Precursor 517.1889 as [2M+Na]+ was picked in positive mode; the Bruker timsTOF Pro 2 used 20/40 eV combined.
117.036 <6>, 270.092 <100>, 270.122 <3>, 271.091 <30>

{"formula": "C14H14FNO2", "precursor_ion": "C28H28F2N2NaO4+", "groups": "amide, benzene ring, furan, aryl fluoride", "smiles": "Cc1ccc(NC(=O)c2cc(C)oc2C)c(F)c1"}
